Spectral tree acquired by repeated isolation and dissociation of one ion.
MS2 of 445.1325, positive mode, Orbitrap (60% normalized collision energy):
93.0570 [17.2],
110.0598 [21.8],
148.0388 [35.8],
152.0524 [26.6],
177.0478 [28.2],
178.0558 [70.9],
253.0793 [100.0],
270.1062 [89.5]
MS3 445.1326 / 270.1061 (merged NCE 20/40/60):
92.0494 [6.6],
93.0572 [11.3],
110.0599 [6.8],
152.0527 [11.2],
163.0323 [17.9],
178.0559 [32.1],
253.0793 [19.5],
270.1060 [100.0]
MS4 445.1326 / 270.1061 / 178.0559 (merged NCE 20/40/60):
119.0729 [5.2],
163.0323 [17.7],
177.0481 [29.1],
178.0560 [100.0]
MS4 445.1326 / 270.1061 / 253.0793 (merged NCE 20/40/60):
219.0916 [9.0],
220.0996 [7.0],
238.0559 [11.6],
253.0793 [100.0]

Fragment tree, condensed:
C24H21N4O3S+, minus C9H5NO3 gives C15H16N3S+, minus C6H6N gives C9H10N2S+
C24H21N4O3S+, minus C9H5NO3 gives C15H16N3S+, minus H3N gives C15H13N2S+
ADDUCT: [M+H]+
FORMULA: C24H20N4O3S
SMILES: o1c(=O)n(CC(=O)N(Cc2ccccn2)c2nc3c(C)c(C)ccc3s2)c2ccccc12
